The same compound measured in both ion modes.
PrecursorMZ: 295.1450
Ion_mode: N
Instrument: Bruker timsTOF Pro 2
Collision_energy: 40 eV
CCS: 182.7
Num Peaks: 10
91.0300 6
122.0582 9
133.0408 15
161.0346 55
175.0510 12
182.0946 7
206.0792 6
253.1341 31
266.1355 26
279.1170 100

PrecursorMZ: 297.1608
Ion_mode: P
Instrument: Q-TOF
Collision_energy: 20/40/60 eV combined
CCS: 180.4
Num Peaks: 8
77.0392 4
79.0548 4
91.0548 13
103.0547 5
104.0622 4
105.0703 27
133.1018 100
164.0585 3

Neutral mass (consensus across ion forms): 296.1523 from 295.1450 as [M-H]-, 296.1535 from 297.1608 as [M+H]+
1. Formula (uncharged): C18H20N2O2
2. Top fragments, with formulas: from the [M-H]- precursor, 253.1341 C16H17N2O-, 175.0510 C9H7N2O2-, 161.0346 C8H5N2O2-, 133.0408 C7H5N2O-, 91.0300 C5H3N2-
3. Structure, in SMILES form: CCCc1cccc(CNc2ccc3c(c2)OCC(=O)N3)c1
